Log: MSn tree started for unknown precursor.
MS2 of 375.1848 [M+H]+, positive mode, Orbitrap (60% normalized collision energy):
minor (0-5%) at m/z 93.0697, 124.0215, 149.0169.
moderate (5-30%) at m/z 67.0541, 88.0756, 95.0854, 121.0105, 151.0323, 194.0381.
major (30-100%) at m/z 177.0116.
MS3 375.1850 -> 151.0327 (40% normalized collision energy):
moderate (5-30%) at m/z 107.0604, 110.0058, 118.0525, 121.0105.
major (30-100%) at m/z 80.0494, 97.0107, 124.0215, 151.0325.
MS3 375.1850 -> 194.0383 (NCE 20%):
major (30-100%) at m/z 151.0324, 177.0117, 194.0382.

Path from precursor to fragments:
C19H27N4O2S+ -(C12H20N2O2)-> C7H7N2S+
C19H27N4O2S+ -(C11H19NO)-> C8H8N3OS+
{"formula": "C19H26N4O2S", "smiles": "CC(NC(=O)c1ccc(-c2ccn[nH]2)s1)C1(N2CCOCC2)CCCC1"}
